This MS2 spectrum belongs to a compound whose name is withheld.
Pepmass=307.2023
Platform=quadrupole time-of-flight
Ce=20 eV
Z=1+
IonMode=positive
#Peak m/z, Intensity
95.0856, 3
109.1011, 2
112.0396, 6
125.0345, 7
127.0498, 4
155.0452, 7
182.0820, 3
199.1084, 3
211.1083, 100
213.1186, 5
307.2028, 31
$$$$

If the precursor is [M+H-H2O]+, then M = 307.2023 + 17.0033 = 324.2056 Da.
Entry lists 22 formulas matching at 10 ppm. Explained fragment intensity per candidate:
C10H28N8O2S 0.0 ppm, 86%
C17H28N2O4 +2.1 ppm, 96%
C15H30F2N2OS +2.8 ppm, 84%
C12H29ClN6O2 +4.7 ppm, 96%
C11H29N6O3P +5.3 ppm, 92%
Tied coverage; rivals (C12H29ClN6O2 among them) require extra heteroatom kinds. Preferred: C17H28N2O4, +2.1 ppm, RDBE 5.
So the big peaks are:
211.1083 C10H15N2O3+, loss of C7H12
155.0452 C6H7N2O3+, loss of C11H20
127.0498 C5H7N2O2+, loss of C12H20O
125.0345 C5H5N2O2+, loss of C12H22O
112.0396 C5H6NO2+, loss of C12H21NO
Parts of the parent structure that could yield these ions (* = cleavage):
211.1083 *CNC(=O)c1cc(COC(C)(C)C)on1
155.0452 *CNC(=O)c1cc(CO*)on1
112.0396 *Cc1cc(C(*)=O)no1
The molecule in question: 5-[(tert-butoxy)methyl]-N-[(1-hydroxy-2,2-dimethylcyclopentyl)methyl]-1,2-oxazole-3-carboxamide (C17H28N2O4), SMILES CC(C)(C)OCc1cc(C(=O)NCC2(O)CCCC2(C)C)no1.
